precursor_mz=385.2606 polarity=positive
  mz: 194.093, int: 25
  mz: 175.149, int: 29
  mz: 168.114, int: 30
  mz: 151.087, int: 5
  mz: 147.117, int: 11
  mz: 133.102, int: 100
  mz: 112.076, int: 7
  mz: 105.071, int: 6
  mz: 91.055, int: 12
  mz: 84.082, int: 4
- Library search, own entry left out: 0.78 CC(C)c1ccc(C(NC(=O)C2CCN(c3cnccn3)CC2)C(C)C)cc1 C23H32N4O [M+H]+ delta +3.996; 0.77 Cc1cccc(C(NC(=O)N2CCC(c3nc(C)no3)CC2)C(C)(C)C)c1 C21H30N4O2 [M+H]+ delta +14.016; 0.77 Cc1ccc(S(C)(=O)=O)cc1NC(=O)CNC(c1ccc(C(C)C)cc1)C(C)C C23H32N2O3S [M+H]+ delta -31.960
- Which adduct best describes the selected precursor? [M+H]+
- Molecular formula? C22H32N4O2
- Structure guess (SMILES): CCCc1ccc(C(NC(=O)N2CCC(c3nc(C)no3)CC2)C(C)C)cc1
- Record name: 4-(3-methyl-1,2,4-oxadiazol-5-yl)-N-[2-methyl-1-(4-propylphenyl)propyl]piperidine-1-carboxamide
- Instrument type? Bruker timsTOF Pro 2
- Energy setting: 40 eV
- Collision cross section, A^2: 292.4
